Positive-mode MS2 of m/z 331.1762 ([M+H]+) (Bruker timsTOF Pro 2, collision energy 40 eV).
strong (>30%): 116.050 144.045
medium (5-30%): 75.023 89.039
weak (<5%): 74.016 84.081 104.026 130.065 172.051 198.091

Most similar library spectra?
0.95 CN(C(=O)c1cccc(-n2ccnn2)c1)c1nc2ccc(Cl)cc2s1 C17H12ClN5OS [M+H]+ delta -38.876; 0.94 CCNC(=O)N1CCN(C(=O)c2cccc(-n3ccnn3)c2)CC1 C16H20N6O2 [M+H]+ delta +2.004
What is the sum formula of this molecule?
C17H22N4O3
Which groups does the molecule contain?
amide, methoxy, benzene ring, morpholine
Putative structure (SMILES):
COCC1CN(C(=O)c2cccc(-n3ccnn3)c2)CC(C)(C)O1
